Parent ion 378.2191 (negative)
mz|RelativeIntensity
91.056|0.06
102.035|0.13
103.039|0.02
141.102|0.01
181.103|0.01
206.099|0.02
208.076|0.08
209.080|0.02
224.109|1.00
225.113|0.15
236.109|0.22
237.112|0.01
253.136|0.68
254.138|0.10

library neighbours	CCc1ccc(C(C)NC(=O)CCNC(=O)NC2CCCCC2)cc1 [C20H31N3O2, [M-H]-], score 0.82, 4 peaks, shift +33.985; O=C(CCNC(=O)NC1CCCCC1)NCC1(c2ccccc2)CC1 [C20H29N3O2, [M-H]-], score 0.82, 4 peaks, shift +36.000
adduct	[M-H]-
candidate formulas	C23H29N3O2 (+1.1 ppm), C18H32F3N3S (-1.4 ppm), C20H33ClF3N (+2.7 ppm), C18H30ClN7 (+3.3 ppm), C20H30F5N (-9.1 ppm); 35 CHNOPSFCl formulas within 10 ppm
formula	C23H29N3O2
fragments	253.136 C16H17N2O-, 236.109 C16H14NO-, 224.109 C15H14NO-, 208.076 C14H10NO-, 102.035 C7H4N-
smiles	O=C(CCNC(=O)NC1CCCCC1)NC(c1ccccc1)c1ccccc1
name	3-[(cyclohexylcarbamoyl)amino]-N-(diphenylmethyl)propanamide
instrument	Bruker timsTOF Pro 2
collision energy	40 eV
ccs	199.0
